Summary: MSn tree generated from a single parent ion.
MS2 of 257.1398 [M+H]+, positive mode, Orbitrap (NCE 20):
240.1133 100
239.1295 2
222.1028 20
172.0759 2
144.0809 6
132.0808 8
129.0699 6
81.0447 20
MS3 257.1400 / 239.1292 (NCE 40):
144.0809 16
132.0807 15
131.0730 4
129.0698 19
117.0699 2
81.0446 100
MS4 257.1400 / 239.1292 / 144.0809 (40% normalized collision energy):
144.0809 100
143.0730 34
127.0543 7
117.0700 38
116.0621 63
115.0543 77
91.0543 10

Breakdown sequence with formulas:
C14H17N4O+, minus H2O gives C14H15N4+, minus C4H5N3 gives C10H10N+
1. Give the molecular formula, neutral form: C14H16N4O
2. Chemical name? N-[(1R,2R)-1-amino-2,3-dihydro-1H-inden-2-yl]-2-(1H-pyrazol-1-yl)acetamide
3. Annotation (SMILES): NC1c2ccccc2CC1NC(=O)Cn1cccn1
